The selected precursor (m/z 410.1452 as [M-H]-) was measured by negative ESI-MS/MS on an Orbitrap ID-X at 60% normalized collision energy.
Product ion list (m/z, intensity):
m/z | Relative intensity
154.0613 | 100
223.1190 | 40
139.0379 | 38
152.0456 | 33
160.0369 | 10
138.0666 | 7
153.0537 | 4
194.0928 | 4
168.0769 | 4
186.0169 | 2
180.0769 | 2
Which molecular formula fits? C18H20F3N5O3
Functional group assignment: methoxy; urea; benzene ring; piperazine; pyrimidine; trifluoromethyl
SMILES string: COc1cc(N2CCN(C(=O)Nc3cccc(C(F)(F)F)c3)CC2)nc(OC)n1
